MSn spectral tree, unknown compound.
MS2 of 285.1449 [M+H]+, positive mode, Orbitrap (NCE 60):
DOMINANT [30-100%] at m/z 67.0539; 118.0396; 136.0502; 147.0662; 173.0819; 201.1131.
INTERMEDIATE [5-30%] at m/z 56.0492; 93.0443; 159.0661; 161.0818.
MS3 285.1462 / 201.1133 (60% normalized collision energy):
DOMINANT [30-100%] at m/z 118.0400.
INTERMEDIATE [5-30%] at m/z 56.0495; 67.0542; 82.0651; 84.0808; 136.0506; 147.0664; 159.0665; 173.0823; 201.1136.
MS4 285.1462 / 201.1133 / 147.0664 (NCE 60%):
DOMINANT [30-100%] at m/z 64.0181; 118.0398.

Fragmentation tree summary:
C14H17N6O+, minus C3H4N2O gives C11H13N4+, minus C4H6 gives C7H7N4+
formula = C14H16N6O
smiles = c1nc(N2CCCC(c3nc(C)no3)C2)c2cc[nH]c2n1
